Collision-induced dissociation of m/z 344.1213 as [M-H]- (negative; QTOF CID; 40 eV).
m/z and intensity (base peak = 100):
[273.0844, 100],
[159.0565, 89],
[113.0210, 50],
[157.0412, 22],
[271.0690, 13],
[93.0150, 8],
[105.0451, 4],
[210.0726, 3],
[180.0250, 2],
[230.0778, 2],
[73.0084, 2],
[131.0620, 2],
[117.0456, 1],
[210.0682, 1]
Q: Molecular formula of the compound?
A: C18H17F2N3O2
Q: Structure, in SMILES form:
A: O=C(NCC)N1CCc2ccc(NC(=O)c3ccc(F)c(F)c3)cc21
Q: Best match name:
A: 6-(3,4-difluorobenzamido)-N-ethyl-2,3-dihydro-1H-indole-1-carboxamide
